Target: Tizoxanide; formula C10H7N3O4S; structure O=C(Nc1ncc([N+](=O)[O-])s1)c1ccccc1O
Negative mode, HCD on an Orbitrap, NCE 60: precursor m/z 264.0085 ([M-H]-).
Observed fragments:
# Dominant (>30%)
45.993 [NO2-] 57.975 96.986 [C3HN2S-] 113.989 [C3H2N2OS-]
# Intermediate (5-30%)
80.001 84.986 [C2HN2S-] 133.029 146.025 189.997
# Minor (<5%)
69.975 95.978 [C3N2S-] 158.025
